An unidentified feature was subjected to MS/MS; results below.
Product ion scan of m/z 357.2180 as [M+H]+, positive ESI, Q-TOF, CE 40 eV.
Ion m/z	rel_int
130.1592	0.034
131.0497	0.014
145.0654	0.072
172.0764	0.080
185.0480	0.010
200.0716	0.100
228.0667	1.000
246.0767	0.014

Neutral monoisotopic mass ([M+H]+): 357.2180 - 1.0073 = 356.2107 Da
Note: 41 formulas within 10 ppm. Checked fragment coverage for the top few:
C14H28N8OS +0.1 ppm, 92%
C21H28N2O3 +2.1 ppm, 99%
C11H26F2N8O3 +3.2 ppm, 86%
Formula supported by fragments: C21H28N2O3, +2.1 ppm, RDBE 9.
Assign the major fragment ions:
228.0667 C13H10NO3+, loss of C8H19N
200.0716 C12H10NO2+, loss of C9H19NO
172.0764 C11H10NO+, loss of C10H19NO2
130.1592 C8H20N+, loss of C13H9NO3
Fragment-to-structure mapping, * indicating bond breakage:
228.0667 *C(=O)c1cc(-c2ccc(O)cc2)c(C)[nH]c1=O
200.0716 *c1cc(-c2ccc(O)cc2)c(C)[nH]c1=O
130.1592 *N(CC)CC(CC)CC
These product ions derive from c1cc(-c2cc(C(=O)N(CC)CC(CC)CC)c(=O)[nH]c2C)ccc1O, molecular formula C21H28N2O3.
